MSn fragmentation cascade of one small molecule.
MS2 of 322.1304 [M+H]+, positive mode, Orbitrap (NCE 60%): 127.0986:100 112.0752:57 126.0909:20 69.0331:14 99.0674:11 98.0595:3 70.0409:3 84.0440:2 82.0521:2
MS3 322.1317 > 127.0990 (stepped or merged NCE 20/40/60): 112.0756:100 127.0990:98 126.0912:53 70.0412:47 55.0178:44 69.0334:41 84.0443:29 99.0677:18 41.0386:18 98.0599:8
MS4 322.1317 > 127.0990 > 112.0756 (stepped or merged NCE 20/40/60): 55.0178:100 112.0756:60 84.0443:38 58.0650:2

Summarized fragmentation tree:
C16H21ClN3O2+ -(C9H8ClN2O)-> C7H13NO+ -(CH3)-> C6H10NO+
Question: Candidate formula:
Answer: C16H20ClN3O2
Question: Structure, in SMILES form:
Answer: CC(C)(Oc1ccc(Cl)cc1)C(=O)NCCCn1ccnc1
